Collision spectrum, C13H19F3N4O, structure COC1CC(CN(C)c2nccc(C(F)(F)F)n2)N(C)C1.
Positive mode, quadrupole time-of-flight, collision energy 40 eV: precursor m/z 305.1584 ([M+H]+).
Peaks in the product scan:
strong (>30%): 96.0811 [C6H10N+] 128.1075 [C7H14NO+]
medium (5-30%): 81.0573 85.0648 [C5H9O+] 94.0653 [C6H8N+] 100.0761 [C5H10NO+] 190.0592 [C7H7F3N3+] 216.0746 [C9H9F3N3+]
weak (<5%): 68.0494 [C4H6N+] 79.0539 [C6H7+] 80.0503 82.0647 [C5H8N+] 84.0807 [C5H10N+] 86.0598 [C4H8NO+] 113.0834 242.0900 [C11H11F3N3+]
